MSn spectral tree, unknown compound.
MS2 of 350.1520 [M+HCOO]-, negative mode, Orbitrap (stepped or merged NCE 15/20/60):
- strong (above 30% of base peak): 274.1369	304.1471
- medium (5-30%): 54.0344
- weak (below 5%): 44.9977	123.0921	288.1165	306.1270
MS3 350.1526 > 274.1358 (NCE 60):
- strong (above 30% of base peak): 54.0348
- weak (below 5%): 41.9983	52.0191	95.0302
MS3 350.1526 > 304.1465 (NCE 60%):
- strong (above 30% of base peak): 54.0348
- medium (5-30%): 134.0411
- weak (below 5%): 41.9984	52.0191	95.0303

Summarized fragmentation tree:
C17H21FN3O4- -(C2H4O3)-> C15H17FN3O-
C17H21FN3O4- -(CH2O2)-> C16H19FN3O2-
{"formula": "C16H20FN3O2", "smiles": "CC(C)c1cc(C(=O)NC(CO)c2ccc(F)cc2)n(C)n1"}
